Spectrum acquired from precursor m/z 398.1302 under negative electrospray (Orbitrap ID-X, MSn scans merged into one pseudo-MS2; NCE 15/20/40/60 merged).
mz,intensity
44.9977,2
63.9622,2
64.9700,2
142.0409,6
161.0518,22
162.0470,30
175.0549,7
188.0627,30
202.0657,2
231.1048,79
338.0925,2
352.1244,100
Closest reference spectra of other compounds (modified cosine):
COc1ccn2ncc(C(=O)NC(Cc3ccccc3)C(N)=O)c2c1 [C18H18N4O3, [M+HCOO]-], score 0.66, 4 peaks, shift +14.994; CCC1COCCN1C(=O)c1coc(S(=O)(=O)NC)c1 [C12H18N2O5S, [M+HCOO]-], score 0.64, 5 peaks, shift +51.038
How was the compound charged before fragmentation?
[M+HCOO]-
Suggest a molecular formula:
C15H20FN5O2S
Suggested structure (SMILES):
CC(C)NS(=O)(=O)N1CCN(c2ncnc3c(F)cccc23)CC1
